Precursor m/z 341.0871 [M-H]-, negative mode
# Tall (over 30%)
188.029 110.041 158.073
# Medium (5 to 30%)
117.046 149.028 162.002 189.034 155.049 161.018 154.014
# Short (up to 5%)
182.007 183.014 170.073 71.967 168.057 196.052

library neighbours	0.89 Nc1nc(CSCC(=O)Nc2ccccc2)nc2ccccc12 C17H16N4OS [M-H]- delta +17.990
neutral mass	342.0951
formula	C17H15FN4OS
precursor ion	C17H14FN4OS-
fragments	188.029 C9H6N3S-, 158.073 C9H8N3-, 110.041 C6H5FN-
smiles	Nc1nc(CSCC(=O)Nc2cccc(F)c2)nc2ccccc12
name	2-{[(4-aminoquinazolin-2-yl)methyl]sulfanyl}-N-(3-fluorophenyl)acetamide
instrument	Bruker timsTOF Pro 2
collision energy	40 eV
ccs	177.5
